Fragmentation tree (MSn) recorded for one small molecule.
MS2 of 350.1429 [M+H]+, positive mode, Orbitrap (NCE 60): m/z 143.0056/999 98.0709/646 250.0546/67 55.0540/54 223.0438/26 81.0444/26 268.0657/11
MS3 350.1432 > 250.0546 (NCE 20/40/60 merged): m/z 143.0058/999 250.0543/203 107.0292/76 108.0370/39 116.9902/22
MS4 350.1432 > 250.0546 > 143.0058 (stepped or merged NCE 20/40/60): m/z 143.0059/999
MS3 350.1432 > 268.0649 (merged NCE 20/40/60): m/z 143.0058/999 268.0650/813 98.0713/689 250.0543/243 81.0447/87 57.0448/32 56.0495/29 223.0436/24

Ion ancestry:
C18H22ClFN3O+ -(C6H12O)-> C12H10ClFN3+ -(C5H5N3)-> C7H5ClF+
C18H22ClFN3O+ -(C6H10)-> C12H12ClFN3O+
1. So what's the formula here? C18H21ClFN3O
2. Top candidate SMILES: Cc1cc(NC(=O)Cc2ccc(F)c(Cl)c2)n(C2CCCCC2)n1
